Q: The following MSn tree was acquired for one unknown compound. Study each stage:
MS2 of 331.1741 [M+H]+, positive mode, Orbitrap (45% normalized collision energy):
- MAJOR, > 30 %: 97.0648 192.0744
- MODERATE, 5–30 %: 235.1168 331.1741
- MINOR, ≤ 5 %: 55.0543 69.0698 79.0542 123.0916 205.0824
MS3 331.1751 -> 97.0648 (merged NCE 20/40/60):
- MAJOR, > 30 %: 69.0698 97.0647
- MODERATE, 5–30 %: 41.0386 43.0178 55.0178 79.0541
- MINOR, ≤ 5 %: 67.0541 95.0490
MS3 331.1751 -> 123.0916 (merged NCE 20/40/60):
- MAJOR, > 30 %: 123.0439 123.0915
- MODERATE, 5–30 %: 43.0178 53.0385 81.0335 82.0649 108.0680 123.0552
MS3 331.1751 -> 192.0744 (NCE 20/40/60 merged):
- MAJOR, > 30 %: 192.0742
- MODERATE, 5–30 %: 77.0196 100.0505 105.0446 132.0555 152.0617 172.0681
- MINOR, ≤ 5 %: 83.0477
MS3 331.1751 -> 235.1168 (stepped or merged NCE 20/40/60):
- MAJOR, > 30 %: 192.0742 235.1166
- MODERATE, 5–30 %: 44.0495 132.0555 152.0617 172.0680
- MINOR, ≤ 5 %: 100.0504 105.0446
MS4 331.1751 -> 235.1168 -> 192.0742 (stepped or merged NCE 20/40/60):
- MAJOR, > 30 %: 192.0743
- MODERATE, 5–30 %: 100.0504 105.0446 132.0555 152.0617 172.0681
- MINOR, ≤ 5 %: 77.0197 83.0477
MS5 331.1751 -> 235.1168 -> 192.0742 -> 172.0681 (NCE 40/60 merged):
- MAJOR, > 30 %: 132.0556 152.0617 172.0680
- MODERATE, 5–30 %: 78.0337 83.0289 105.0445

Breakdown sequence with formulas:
C15H22F3N4O+ -(C9H13F3N4)-> C6H9O+
C15H22F3N4O+ -(C8H13NO)-> C7H9F3N3+
C15H22F3N4O+ -(C6H8O)-> C9H14F3N4+ -(C2H5N)-> C7H9F3N3+ -(FH)-> C7H8F2N3+
- Proposed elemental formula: C15H21F3N4O
- Enter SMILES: CN(Cc1nnc2n1CC(C(F)(F)F)CC2)C(=O)C1CC1(C)C
